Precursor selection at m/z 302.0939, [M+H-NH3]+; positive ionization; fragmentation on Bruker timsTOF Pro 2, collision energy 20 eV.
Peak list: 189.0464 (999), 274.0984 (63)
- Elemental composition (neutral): C15H15FN4O3
- What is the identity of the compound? (2S,4R)-1-[1-(2-fluorophenyl)-1H-pyrazole-4-carbonyl]-4-hydroxypyrrolidine-2-carboxamide
- Please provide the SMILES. NC(=O)C1CC(O)CN1C(=O)c1cnn(-c2ccccc2F)c1
